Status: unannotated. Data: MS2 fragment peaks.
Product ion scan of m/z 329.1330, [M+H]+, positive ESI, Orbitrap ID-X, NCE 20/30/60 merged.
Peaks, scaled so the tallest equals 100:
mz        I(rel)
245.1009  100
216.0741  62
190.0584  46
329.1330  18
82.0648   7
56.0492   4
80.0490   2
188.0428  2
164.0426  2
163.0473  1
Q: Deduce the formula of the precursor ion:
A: C13H16F3N6O+
Q: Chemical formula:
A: C13H15F3N6O
Q: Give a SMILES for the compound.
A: Cc1nnc(CN2CCN(c3ccc(C(F)(F)F)nn3)CC2)o1
